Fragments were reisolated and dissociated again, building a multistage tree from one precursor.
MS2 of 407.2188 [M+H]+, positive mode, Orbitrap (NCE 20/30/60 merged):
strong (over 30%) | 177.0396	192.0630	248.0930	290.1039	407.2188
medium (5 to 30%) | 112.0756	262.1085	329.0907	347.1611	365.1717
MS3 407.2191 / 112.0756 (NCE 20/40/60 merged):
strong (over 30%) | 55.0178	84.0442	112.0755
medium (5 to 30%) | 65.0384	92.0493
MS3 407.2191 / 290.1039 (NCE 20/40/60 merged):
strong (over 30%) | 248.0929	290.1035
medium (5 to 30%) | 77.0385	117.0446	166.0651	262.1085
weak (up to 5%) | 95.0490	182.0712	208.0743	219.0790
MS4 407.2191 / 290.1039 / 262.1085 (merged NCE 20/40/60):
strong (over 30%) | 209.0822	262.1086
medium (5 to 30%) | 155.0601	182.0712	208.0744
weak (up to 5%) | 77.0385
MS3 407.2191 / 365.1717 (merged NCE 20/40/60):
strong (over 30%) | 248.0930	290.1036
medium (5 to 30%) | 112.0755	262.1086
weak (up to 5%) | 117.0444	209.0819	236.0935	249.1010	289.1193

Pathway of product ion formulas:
C22H27N6O2+, minus C16H17N5O gives C6H10NO+
C22H27N6O2+, minus C6H15NO gives C16H12N5O+, minus CO gives C15H12N5+
C22H27N6O2+, minus C3H6 gives C19H21N6O2+
{"formula": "C22H26N6O2", "smiles": "CC(C)OCCCNC(=O)CCc1nnc2c3cc(-c4ccccc4)nn3ccn12"}
